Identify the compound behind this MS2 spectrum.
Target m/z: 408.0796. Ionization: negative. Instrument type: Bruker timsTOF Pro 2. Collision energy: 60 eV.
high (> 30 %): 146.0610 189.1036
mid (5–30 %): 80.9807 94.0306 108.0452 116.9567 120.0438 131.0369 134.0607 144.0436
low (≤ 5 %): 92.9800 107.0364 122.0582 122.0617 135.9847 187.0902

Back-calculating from [M+HCOO]-, 408.0796 - 44.9982 yields a neutral mass of 363.0814 Da.
115 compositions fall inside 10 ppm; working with C17H18ClN3O2S (+1.6 ppm; RDBE 10).
Peak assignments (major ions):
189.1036 C11H13N2O-, loss of C7H6ClNO3S
146.0610 C9H8NO-, loss of C9H11ClN2O3S
134.0607 C8H8NO-, loss of C10H11ClN2O3S
120.0438 C7H6NO-, loss of C11H13ClN2O3S
116.9567 C4H2ClS-, loss of C14H17N3O4
108.0452 C6H6NO-, loss of C12H13ClN2O3S
94.0306 C5H4NO-, loss of C13H15ClN2O3S
Interpreted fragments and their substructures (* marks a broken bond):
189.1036 *N1CC2CC(C1)c1cccc(=O)n1C2
146.0610 *C1CC(*)c2cccc(=O)n2C1
116.9567 *c1ccc(Cl)s1
108.0452 *Cn1c(*)cccc1=O
Our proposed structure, s1c(Cl)ccc1CNC(=O)N1CC2CC(C1)c1cccc(=O)n1C2, matches the formula C17H18ClN3O2S.
